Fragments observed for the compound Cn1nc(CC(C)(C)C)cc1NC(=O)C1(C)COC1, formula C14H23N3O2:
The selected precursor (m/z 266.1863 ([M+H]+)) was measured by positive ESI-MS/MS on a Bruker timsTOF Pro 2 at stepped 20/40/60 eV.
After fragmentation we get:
strong (>30%): 180.150 [C10H18N3+] 194.129 [C10H16N3O+] 266.187 [C14H24N3O2+]
medium (5-30%): 110.072 [C5H8N3+] 122.035 [C5H4N3O+] 124.051 [C5H6N3O+] 137.059 138.066 [C6H8N3O+] 208.181 [C12H22N3+] 236.176 [C13H22N3O+]
weak (<5%): 222.197 [C13H24N3+]
